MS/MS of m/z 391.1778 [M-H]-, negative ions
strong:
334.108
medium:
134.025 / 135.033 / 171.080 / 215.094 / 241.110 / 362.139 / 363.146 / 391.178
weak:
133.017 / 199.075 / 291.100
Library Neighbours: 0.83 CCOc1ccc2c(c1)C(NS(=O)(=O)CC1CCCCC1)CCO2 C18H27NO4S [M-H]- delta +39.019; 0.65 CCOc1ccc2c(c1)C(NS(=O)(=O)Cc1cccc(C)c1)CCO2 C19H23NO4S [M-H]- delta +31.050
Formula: C22H24N4O3
Fragments: 362.139 C20H18N4O3-, 334.108 C18H14N4O3-, 215.094 C11H11N4O-
Smiles: CCOc1ccc2c(c1)C(NC(=O)c1ccc(-c3n[nH]c(CC)n3)cc1)CCO2
Instrument: Bruker timsTOF Pro 2
Collision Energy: 40 eV
Ccs: 212.1
